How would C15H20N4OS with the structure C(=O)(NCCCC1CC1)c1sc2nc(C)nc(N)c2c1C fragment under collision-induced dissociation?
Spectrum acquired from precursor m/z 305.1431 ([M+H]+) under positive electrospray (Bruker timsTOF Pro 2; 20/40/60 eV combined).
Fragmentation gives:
  136.0227 | 4
  137.0180 | 18
  163.0333 | 15 "C8H7N2S+"
  165.0126 | 5
  178.0446 | 13 "C8H8N3S+"
  180.0595 | 5 "C8H10N3S+"
  206.0393 | 29 "C9H8N3OS+"
  288.1175 | 5 "C15H18N3OS+"
  305.1439 | 100 "C15H21N4OS+"
